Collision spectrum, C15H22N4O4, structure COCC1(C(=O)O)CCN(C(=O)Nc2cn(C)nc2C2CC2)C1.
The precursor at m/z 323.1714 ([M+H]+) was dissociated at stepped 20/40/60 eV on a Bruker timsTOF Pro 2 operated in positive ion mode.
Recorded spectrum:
strong (>30%): 136.0510 [C6H6N3O+] 160.0972 [C7H14NO3+] 164.0822 [C8H10N3O+] 323.1721 [C15H23N4O4+]
medium (5-30%): 82.0660 [C5H8N+] 110.0606 [C6H8NO+] 142.0867 [C7H12NO2+] 149.0589
weak (<5%): 69.0455 [C3H5N2+] 80.0501 [C5H6N+] 83.0498 [C5H7O+] 95.0610 [C5H7N2+] 109.0767 [C6H9N2+] 113.0603 [C6H9O2+] 119.0609 [C7H7N2+] 120.0574 [C6H6N3+] 137.0712 [C7H9N2O+] 138.1031 [C7H12N3+] 186.0766 [C8H12NO4+]
CCS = 181.9
